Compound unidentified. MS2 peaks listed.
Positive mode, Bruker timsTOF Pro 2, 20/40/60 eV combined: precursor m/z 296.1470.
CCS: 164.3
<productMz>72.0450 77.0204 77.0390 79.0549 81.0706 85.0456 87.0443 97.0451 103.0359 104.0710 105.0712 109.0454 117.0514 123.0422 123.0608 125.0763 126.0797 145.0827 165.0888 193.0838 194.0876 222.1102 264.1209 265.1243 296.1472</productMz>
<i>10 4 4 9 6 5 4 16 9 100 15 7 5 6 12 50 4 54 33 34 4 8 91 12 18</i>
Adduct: [M+H]+
Formula: C13H20F3NO3
Groups: ester; amide; methoxy; trifluoromethyl
Smiles: COC(=O)CCNC(=O)CC1CCC(C(F)(F)F)CC1
Name: methyl 3-{2-[4-(trifluoromethyl)cyclohexyl]acetamido}propanoate
